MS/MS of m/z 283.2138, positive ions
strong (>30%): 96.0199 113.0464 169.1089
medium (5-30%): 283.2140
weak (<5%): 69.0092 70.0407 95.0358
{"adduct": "[M+H]+", "formula": "C14H26N4O2", "groups": "amide; alcohol", "smiles": "CC(C)(C)n1cnc(C(=O)NC(C)(C)C(C)(C)CO)n1", "instrument": "Bruker timsTOF Pro 2", "collision_energy": "20/40/60 eV combined", "ccs": "171.0"}
